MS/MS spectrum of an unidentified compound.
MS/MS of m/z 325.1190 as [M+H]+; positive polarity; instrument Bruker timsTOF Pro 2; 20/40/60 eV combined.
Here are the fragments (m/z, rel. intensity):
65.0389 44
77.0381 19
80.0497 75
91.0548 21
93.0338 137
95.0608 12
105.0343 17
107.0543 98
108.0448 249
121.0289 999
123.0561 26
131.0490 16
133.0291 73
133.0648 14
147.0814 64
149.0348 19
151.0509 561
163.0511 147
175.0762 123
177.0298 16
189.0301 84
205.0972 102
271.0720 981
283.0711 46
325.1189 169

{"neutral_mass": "324.1110", "precursor_ion": "C18H17N2O4+", "fragments": "271.0720 C14H11N2O4+; 151.0509 C7H7N2O2+; 121.0289 C7H5O2+", "formula": "C18H16N2O4", "rdbe": "12", "groups": "amide; benzene ring", "smiles": "c1cccc(C(=O)Nc2ccc3oc(=O)[nH]c3c2)c1OCC1CC1"}
